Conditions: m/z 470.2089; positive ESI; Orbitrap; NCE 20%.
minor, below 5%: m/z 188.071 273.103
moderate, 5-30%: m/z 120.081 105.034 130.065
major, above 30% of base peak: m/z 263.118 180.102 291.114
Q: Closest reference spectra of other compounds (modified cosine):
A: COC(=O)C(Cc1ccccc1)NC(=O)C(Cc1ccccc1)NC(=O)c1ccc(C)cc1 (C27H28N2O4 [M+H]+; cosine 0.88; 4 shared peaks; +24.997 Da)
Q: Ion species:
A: [M+H]+
Q: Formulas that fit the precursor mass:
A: C18H33F5NO5P (-0.1 ppm), C16H30F2N7O5P (+0.5 ppm), C16H31N5O11 (-0.8 ppm), C28H27N3O4 (+3.1 ppm), C16H27F4N9OS (+4.4 ppm); 97 CHNOPSFCl formulas within 5 ppm
Q: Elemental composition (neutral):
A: C28H27N3O4
Q: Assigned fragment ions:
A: 291.114 C18H15N2O2+; 263.118 C17H15N2O+; 188.071 C11H10NO2+; 180.102 C10H14NO2+; 130.065 C9H8N+; 120.081 C8H10N+; 105.034 C7H5O+
Q: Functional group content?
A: ester, amide, methoxy, benzene ring, indole
Q: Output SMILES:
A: COC(=O)C(Cc1ccccc1)NC(=O)C(Cc1c[nH]c2ccccc12)NC(=O)c1ccccc1
